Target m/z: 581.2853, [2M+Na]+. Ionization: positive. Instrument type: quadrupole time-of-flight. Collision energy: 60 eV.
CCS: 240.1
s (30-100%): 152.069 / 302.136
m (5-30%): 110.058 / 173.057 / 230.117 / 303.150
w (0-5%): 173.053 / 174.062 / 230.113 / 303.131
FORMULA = C15H21NO4
FRAGMENTS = 302.136 C15H21NNaO4+; 230.117 C14H16NO2+; 110.058 C4H9NNaO+
SMILES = COCCN(CCC(=O)O)C(=O)c1cc(C)cc(C)c1
NAME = 3-[1-(3,5-dimethylphenyl)-N-(2-methoxyethyl)formamido]propanoic acid
